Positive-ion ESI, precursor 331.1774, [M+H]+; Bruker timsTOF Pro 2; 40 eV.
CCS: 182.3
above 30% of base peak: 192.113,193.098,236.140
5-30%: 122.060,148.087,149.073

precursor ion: C17H23N4O3+
formula: C17H22N4O3
rdbe: 9
smiles: CC1Cc2c(C(=O)NCCn3ccccc3=O)nn(C)c2C(C)O1
